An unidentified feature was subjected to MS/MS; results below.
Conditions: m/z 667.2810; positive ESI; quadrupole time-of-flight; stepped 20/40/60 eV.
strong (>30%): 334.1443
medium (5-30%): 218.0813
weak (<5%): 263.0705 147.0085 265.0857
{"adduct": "[2M+H]+", "formula": "C21H19NO3", "smiles": "Cc1c(-c2ccccc2)oc2c(C(=O)N3CCCC3)cccc2c1=O"}
